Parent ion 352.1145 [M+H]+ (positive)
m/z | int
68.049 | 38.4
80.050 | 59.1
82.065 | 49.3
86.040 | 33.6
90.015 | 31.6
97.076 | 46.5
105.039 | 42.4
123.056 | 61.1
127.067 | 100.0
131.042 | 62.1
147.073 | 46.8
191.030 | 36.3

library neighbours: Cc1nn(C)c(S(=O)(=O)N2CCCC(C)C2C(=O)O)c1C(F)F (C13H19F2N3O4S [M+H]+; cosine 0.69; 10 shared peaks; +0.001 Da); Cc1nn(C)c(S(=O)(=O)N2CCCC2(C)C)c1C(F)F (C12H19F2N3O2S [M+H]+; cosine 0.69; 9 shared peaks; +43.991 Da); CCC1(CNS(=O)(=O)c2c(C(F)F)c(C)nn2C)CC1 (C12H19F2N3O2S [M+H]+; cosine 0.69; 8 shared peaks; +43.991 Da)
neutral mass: 351.1064
formula: C13H19F2N3O4S
fragments: 131.042 C5H5F2N2+; 127.067 C6H8FN2+; 80.050 C5H6N+
smiles: Cc1nn(C)c(S(=O)(=O)N2CCCC(CC(=O)O)C2)c1C(F)F
instrument: Bruker timsTOF Pro 2
collision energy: 60 eV
ccs: 167.5
